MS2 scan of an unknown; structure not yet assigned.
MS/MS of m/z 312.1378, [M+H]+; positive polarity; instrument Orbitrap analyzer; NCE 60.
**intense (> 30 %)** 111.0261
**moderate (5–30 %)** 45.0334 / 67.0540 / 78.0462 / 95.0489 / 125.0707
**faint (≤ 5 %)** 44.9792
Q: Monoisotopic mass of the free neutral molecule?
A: 311.1304
Q: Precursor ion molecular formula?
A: C14H22N3O3S+
Q: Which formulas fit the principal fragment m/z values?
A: 125.0707 C6H9N2O+, 111.0261 C6H7S+, 95.0489 C6H7O+, 45.0334 C2H5O+
Q: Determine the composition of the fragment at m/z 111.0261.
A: C6H7S+
Q: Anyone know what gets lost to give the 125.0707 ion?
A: C8H13NO2S
Q: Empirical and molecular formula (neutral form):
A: C14H21N3O3S
Q: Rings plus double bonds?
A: 6
Q: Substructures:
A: amide, methoxy, urea, piperazine, thiophene
Q: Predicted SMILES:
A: COCC(=O)N1CCN(C(=O)NCc2ccc(C)s2)CC1
